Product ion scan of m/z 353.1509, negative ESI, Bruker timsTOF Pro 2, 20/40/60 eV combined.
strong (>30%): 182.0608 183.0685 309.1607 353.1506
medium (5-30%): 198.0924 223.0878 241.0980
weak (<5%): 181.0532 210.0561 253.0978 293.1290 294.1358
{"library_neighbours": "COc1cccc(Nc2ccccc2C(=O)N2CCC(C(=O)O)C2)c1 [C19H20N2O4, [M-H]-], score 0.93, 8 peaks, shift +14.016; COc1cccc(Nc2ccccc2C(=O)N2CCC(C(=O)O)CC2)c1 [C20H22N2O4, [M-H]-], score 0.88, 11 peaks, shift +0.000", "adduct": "[M-H]-", "formula": "C20H22N2O4", "fragments": "309.1607 C19H21N2O2-; 241.0980 C14H13N2O2-; 182.0608 C12H8NO-", "smiles": "COc1cccc(Nc2ccccc2C(=O)N2CCCC(C(=O)O)C2)c1"}
